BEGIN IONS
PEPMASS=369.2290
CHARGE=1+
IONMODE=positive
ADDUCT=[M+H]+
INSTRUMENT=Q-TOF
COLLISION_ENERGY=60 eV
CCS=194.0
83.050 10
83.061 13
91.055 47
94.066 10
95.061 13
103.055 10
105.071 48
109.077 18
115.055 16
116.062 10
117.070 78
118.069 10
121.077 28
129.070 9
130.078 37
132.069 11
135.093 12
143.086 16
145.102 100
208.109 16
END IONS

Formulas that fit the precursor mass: C21H28N4O2 (+1.4 ppm), C19H33N2O3P (-3.1 ppm), C15H33ClN4O4 (+7.3 ppm), C16H26F2N8 (-8.5 ppm), C26H28N2 (-9.6 ppm); 41 CHNOPSFCl formulas within 10 ppm
Composition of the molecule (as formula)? C21H28N4O2
Determine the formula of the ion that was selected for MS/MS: C21H29N4O2+
Give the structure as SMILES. CCC1Cc2ccccc2CN1C(=O)NC1CCOC(c2ccnn2C)C1
